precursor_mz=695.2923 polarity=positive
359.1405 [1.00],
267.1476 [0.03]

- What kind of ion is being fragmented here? [2M+Na]+
- Candidate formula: C17H24N2O3S
- Translate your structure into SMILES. Cc1ccc(C2CCCCN2C(=O)CN2CCCS2(=O)=O)cc1
- Instrument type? Bruker timsTOF Pro 2
- Collision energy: stepped 20/40/60 eV
- Collision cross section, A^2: 258.0
